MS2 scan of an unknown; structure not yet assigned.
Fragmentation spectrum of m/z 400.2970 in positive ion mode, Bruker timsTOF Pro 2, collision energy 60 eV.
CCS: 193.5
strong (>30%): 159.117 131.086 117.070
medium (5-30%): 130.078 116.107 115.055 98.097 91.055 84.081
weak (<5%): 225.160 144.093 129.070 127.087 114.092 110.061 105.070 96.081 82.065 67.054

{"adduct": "[M+H]+", "formula": "C24H37N3O2", "smiles": "N1(C(=O)NC(C)c2ccc3c(c2)CCCC3)CCC(OCCN2CCCC2)CC1"}
